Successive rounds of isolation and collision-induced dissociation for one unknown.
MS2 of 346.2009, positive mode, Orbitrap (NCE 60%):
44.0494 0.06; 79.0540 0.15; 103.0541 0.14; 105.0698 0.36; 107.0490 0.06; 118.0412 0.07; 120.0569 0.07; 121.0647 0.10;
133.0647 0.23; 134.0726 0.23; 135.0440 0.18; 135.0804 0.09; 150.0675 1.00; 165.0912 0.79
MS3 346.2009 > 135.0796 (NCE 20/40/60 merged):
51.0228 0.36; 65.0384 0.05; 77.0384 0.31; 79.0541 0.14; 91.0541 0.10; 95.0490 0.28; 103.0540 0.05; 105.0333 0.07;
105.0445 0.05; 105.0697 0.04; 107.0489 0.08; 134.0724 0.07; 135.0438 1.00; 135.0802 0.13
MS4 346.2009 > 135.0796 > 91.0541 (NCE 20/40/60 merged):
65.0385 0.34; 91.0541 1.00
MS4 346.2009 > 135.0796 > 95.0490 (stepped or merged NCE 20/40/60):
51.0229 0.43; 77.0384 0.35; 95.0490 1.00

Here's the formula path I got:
C20H28NO4+ -(C11H17NO3)-> C9H11O+ -(C2H4O)-> C7H7+
C20H28NO4+ -(C11H17NO3)-> C9H11O+ -(C3H4)-> C6H7O+
Question: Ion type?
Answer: [M+H]+
Question: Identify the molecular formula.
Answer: C20H27NO4
Question: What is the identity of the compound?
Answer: Bevantolol
Question: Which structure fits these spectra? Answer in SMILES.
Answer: COc1ccc(CCNCC(O)COc2cccc(C)c2)cc1OC
